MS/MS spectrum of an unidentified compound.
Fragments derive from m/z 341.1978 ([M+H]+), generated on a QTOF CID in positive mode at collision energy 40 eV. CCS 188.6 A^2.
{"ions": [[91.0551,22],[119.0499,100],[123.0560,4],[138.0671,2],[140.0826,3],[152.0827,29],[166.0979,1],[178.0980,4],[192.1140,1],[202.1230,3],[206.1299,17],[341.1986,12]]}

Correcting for [M+H]+, the parent compound comes out at 341.1978 - 1.0073 = 340.1905 Da.
Of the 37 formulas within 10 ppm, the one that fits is C19H24N4O2 (+1.8 ppm, RDBE 10).
With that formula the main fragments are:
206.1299 C11H16N3O+, loss of C8H9NO
178.0980 C9H12N3O+, loss of C10H13NO
152.0827 C7H10N3O+, loss of C12H15NO
123.0560 C6H7N2O+, loss of C13H18N2O
119.0499 C8H7O+, loss of C11H18N4O
91.0551 C7H7+, loss of C12H18N4O2
Parts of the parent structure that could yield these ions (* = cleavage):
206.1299 *C1CCN(c2cc(C)nc(OC)n2)CC1
123.0560 *c1cc(C)nc(OC)n1
119.0499 *C(=O)c1ccccc1C
91.0551 *c1ccccc1C
Identity: N-[1-(2-methoxy-6-methylpyrimidin-4-yl)piperidin-4-yl]-2-methylbenzamide, C19H24N4O2, structure COc1nc(C)cc(N2CCC(NC(=O)c3ccccc3C)CC2)n1.
